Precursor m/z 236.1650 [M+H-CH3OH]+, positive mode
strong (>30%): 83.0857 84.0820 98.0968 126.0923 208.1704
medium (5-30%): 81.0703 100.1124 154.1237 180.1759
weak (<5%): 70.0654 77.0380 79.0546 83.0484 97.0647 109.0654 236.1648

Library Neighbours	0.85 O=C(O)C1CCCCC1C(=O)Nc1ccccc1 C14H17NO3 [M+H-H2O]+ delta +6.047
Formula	C15H25NO3
Fragments	208.1704 C13H22NO+; 154.1237 C9H16NO+; 126.0923 C7H12NO+; 100.1124 C6H14N+; 98.0968 C6H12N+; 84.0820 C5H10N+; 83.0857 C6H11+; 81.0703 C6H9+
Groups	ester, amide, methoxy, piperidine
Smiles	C1CCN(C(=O)C2CCCC(C(=O)OC)C2)CC1C
Instrument	Bruker timsTOF Pro 2
Collision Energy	40 eV
Ccs	152.7
